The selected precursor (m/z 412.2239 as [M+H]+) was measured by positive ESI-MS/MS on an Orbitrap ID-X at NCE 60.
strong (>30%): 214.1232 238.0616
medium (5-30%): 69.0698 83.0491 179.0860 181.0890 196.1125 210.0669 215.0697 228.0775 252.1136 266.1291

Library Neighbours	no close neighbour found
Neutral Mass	411.2158
Formula	C23H29N3O4
Fragments	252.1136 C15H14N3O+, 238.0616 C13H8N3O2+, 214.1232 C14H16NO+, 181.0890 C13H11N+, 69.0698 C5H9+
Smiles	C=CC(C)(C)C12C=C(OC)C(=O)N3C(C(C)C)C(=O)NC31N(OC)c1ccccc12
